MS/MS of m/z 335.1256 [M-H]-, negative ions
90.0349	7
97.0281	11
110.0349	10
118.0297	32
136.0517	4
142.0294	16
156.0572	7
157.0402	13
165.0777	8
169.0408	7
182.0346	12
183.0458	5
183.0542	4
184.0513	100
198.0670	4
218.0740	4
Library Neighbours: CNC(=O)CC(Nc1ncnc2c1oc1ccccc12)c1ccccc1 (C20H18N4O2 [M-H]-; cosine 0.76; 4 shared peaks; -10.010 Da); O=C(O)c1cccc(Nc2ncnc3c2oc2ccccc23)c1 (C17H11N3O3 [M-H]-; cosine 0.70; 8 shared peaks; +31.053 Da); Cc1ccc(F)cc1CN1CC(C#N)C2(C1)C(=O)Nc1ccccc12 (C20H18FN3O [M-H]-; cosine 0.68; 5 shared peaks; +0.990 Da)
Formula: C17H16N6O2
Precursor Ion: C17H15N6O2-
Fragments: 184.0513 C10H6N3O-; 182.0346 C10H4N3O-; 110.0349 C4H4N3O-
Smiles: c1cccc2c1oc1c(N3CCCC(c4nc(=O)[nH][nH]4)C3)ncnc12
Instrument: Bruker timsTOF Pro 2
Collision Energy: 60 eV
Ccs: 185.8
